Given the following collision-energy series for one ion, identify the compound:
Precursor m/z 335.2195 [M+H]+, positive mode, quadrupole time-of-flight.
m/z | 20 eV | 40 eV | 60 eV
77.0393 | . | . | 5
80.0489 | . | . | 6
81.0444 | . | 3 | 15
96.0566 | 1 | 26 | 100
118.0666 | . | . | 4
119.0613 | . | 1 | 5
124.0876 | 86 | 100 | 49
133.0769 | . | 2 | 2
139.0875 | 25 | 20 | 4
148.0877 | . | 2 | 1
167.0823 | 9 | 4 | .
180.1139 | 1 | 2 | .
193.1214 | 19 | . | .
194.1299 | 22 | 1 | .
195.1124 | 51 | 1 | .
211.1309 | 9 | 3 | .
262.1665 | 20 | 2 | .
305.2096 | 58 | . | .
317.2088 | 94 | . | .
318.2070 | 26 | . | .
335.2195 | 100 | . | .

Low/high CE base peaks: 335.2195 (C16H27N6O2+) / 96.0566 (C4H6N3+).
fragments: 317.2088 C16H25N6O+; 305.2096 C15H25N6O+; 195.1124 C10H15N2O2+; 194.1299 C10H16N3O+; 139.0875 C7H11N2O+; 124.0876 C6H10N3+; 96.0566 C4H6N3+; 81.0444 C4H5N2+
formula: C16H26N6O2
smiles: CCn1nc(C)c(CNC2CCOC2c2cnn(CCOC)c2)n1
